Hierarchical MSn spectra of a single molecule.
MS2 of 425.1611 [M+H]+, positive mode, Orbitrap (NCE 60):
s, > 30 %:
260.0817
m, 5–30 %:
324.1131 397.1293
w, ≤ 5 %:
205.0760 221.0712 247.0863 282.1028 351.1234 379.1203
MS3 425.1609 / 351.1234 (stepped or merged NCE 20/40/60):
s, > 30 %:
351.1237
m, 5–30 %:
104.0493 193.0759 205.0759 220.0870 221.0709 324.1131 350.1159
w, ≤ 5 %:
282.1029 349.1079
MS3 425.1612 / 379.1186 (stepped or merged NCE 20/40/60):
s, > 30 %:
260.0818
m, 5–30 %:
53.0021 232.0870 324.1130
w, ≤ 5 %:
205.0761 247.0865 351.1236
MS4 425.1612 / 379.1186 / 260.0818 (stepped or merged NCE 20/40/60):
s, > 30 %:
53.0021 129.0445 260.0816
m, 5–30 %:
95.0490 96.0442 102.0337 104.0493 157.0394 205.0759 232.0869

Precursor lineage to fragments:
C25H21N4O3+, minus C3H6O2 gives C22H15N4O+
C25H21N4O3+, minus C2H6O gives C23H15N4O2+, minus C7H5NO gives C16H10N3O+
Candidate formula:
C25H20N4O3
Identify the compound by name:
ETHYL 3-[2-PHENYL-4-(PYRIDIN-4-YL)PYRIMIDINE-5-AMIDO]BENZOATE
Translate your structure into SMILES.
CCOC(=O)c1cccc(NC(=O)c2cnc(-c3ccccc3)nc2-c2ccncc2)c1
